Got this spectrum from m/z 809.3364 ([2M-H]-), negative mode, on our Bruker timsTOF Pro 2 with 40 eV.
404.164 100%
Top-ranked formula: C20H27N3O4S.
